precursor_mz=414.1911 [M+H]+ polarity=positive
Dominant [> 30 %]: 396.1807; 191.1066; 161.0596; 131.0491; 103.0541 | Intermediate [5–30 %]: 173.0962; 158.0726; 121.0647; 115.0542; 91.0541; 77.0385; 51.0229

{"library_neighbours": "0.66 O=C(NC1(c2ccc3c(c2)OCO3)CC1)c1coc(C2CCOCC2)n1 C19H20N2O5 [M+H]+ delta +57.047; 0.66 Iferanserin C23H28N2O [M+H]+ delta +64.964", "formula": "C23H27NO6", "rdbe": "11", "groups": "amide; alcohol; methoxy; benzene ring", "smiles": "COc1ccccc1C1(C(=O)NCCC(O)c2ccc3c(c2)OCO3)CCOCC1", "instrument": "Orbitrap ID-X, MSn scans merged into one pseudo-MS2", "collision_energy": "NCE 15/20/40/60 merged"}
